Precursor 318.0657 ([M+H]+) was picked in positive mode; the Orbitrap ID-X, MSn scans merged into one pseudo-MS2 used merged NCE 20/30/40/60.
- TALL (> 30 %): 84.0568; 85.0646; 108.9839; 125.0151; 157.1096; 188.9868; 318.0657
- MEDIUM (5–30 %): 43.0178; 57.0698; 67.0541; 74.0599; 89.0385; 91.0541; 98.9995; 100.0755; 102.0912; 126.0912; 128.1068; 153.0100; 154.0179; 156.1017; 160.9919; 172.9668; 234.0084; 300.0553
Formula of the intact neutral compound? C14H17Cl2NO3. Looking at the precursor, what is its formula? C14H18Cl2NO3+. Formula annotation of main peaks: 234.0084 C9H10Cl2NO2+; 188.9868 C8H7Cl2O+; 157.1096 C8H15NO2+; 125.0151 C7H6Cl+; 108.9839 C6H2Cl+; 85.0646 C5H9O+; 84.0568 C5H8O+; 74.0599 C3H8NO+. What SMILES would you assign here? CC(Oc1ccc(Cl)cc1Cl)C(=O)NCC1CCCO1.
